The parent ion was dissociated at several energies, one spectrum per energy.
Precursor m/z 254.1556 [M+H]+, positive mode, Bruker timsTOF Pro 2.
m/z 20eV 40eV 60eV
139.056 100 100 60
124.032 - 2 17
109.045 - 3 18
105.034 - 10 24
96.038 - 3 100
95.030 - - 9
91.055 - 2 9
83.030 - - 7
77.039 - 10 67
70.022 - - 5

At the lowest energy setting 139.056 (C8H8FO+) is the base peak; at the highest, 96.038 (C6H5F+) is.
1. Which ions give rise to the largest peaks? 139.056 C8H8FO+, 124.032 C7H5FO+, 109.045 C7H6F+, 105.034 C7H5O+, 96.038 C6H5F+, 77.039 C6H5+
2. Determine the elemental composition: C14H20FNO2
3. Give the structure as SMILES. COc1ccc(CNC2CCCCC2O)cc1F
